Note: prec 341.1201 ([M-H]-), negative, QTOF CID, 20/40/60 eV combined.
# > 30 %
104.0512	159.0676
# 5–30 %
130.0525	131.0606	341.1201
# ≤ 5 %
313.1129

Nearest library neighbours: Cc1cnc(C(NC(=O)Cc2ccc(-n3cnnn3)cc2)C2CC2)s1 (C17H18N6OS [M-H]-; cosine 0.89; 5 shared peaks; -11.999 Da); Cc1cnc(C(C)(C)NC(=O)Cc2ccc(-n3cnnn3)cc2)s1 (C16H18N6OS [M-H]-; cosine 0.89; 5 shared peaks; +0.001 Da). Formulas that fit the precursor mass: C15H22F4O2S (-0.8 ppm), C16H18N6OS (+3.2 ppm), C17H23FO4S (-8.0 ppm), C15H17F3N4O2 (-8.7 ppm); 73 CHNOPSFCl formulas within 10 ppm. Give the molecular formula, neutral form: C16H18N6OS. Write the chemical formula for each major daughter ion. 159.0676 C8H7N4-; 104.0512 C7H6N-. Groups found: amide, benzene ring, thiazole. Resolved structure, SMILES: O=C(Cc1ccc(-n2cnnn2)cc1)NC(C)(CC)c1nccs1. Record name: 2-[4-(1H-1,2,3,4-tetrazol-1-yl)phenyl]-N-[2-(1,3-thiazol-2-yl)butan-2-yl]acetamide.
